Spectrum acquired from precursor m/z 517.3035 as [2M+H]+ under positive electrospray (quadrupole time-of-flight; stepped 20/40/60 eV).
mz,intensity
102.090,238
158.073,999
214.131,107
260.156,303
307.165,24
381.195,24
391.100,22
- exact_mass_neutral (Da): 258.1481
- Molecular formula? C14H18N4O
- Major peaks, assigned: 102.090 C5H12NO+
- Connectivity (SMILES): C1OCCCC1NCc1c[nH]nc1-c1cccnc1
